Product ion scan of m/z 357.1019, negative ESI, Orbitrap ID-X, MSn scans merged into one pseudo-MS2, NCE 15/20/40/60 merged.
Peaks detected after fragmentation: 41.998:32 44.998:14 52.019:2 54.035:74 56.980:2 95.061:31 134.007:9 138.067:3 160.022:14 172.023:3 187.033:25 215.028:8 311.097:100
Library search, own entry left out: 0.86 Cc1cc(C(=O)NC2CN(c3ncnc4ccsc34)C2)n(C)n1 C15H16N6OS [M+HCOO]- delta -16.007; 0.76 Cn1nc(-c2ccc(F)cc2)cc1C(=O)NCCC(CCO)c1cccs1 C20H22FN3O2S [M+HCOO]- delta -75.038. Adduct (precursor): [M+HCOO]-. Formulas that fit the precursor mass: C8H20N6O3S2 (-0.4 ppm), C12H21FO6S (-1.9 ppm), C16H16N4OS (-2.5 ppm), C10H18ClF5N2O (+2.9 ppm), C17H17N2O2P (+3.0 ppm); 25 CHNOPSFCl formulas within 5 ppm. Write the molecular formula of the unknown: C16H16N4OS. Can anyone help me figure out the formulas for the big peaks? 311.097 C16H15N4OS-, 215.028 C11H7N2OS-, 187.033 C10H7N2S-, 172.023 C10H6NS-, 160.022 C9H6NS-, 95.061 C5H7N2-, 41.998 CNO-. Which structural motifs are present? amide, pyridine, thiophene, pyrazole. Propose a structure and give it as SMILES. Cc1cc(C(=O)NCc2cccnc2-c2ccsc2)n(C)n1.
